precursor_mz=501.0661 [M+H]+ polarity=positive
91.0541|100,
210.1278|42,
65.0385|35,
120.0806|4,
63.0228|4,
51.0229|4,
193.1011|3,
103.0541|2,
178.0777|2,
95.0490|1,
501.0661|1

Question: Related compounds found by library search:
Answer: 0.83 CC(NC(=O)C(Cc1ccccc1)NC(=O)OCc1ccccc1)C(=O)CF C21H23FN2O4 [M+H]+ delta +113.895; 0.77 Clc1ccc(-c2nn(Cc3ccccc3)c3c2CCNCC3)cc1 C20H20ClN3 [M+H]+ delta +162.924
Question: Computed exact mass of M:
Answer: 500.0597
Question: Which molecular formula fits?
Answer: C23H21IN2O3
Question: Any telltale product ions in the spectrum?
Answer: 120.0806 = phenylalanine immonium, 91.0541 = benzyl/tropylium
Question: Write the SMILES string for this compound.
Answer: O=C(O)c1cc(I)ccc1NC(=O)C(Cc1ccccc1)NCc1ccccc1
Question: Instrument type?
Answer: Orbitrap ID-X, MSn scans merged into one pseudo-MS2
Question: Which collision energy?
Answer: stepped or merged NCE 20/30/40/60
